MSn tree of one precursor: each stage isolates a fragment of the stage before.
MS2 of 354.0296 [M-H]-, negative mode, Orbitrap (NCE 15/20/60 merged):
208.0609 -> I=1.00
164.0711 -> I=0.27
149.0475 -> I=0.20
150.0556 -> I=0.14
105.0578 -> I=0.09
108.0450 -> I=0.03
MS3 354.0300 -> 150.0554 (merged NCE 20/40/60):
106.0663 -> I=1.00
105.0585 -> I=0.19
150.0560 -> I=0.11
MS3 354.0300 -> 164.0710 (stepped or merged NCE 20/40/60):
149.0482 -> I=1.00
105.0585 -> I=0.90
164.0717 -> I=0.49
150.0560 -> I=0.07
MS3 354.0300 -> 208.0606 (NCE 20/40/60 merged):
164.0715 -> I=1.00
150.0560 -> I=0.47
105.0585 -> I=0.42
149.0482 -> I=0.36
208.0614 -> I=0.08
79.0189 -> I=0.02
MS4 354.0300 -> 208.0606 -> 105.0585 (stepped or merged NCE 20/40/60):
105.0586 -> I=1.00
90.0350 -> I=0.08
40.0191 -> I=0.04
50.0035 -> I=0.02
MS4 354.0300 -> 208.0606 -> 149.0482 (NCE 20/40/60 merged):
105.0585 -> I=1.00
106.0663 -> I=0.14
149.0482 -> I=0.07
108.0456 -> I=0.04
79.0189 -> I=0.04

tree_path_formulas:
C16H14Cl2NO4- -(C8H6Cl2O2)-> C8H8NO2-
C16H14Cl2NO4- -(C7H4Cl2O2)-> C9H10NO2-
C16H14Cl2NO4- -(C6H4Cl2)-> C10H10NO4- -(C3H3O4)-> C7H7N-
C16H14Cl2NO4- -(C6H4Cl2)-> C10H10NO4- -(C2H3O2)-> C8H7NO2-
FORMULA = C16H15Cl2NO4
SMILES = c1ccc(C2C(C(=O)O)=C(C)NC(C)=C2C(=O)OC)c(Cl)c1Cl
